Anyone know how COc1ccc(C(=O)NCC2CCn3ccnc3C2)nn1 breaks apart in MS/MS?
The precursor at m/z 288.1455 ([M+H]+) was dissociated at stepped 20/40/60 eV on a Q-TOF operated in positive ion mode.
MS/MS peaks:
picco 81.045 int. 7; picco 82.053 int. 5; picco 111.056 int. 5; picco 121.077 int. 27; picco 135.092 int. 9; picco 178.098 int. 100; picco 270.135 int. 5; picco 288.146 int. 91
